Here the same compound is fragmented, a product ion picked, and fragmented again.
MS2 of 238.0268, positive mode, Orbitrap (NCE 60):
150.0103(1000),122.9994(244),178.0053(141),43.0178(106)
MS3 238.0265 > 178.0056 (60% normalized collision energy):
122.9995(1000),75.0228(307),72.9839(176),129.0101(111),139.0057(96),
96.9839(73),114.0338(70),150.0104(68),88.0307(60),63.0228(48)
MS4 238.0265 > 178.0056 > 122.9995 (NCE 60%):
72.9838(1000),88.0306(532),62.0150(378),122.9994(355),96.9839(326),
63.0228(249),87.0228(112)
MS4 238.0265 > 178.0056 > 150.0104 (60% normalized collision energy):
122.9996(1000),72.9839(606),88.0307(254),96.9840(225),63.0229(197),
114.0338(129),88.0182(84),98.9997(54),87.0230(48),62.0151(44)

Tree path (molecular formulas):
C11H9ClNO3+ -(C2H4O2)-> C9H5ClNO+ -(C2HNO)-> C7H4Cl+
C11H9ClNO3+ -(C2H4O2)-> C9H5ClNO+ -(CO)-> C8H5ClN+
Precursor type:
[M+H]+
MolecularFormula:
C11H8ClNO3
What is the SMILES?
Cc1oc(-c2ccc(Cl)cc2)nc1C(=O)O
